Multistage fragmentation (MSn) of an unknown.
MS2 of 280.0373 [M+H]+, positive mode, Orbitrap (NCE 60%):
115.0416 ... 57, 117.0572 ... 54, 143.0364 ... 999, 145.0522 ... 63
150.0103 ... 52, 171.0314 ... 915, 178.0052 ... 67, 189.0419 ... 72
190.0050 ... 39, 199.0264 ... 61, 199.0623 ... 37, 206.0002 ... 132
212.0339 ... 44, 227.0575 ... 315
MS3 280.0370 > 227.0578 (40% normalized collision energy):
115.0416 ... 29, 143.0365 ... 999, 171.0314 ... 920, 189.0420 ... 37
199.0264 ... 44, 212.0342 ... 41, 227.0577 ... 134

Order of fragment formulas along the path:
C13H11ClNO4+ -(ClH2O)-> C13H9NO3+
Q: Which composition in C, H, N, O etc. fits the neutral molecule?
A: C13H10ClNO4
Q: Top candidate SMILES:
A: O=C(O)c1c[nH]cc1-c1cc(Cl)c2c(c1)OCCO2
